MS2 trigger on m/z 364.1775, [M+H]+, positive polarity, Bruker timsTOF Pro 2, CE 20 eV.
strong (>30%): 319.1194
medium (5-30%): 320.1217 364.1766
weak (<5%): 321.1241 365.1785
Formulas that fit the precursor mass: C20H21N5O2 (+1.9 ppm), C15H21F4N5O (+5.5 ppm), C19H25NO6 (+5.6 ppm), C15H29F4NS2 (+6.8 ppm); 57 CHNOPSFCl formulas within 10 ppm
Write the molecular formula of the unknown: C20H21N5O2
Formula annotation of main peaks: 319.1194 C18H15N4O2+
Identify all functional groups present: amide, benzene ring
Tentative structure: CCNC(=O)c1ccc(C)c(NC(=O)c2ccc(-c3ncn(C)n3)cc2)c1
